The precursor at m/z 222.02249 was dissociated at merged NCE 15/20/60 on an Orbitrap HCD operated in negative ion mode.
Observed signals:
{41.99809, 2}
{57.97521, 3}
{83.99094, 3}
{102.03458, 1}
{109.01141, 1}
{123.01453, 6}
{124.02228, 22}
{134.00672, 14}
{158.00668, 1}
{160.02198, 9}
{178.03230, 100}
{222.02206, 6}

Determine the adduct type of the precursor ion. [M-H]-. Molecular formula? C10H9NO3S. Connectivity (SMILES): O=C(O)CC1Sc2ccccc2NC1=O.
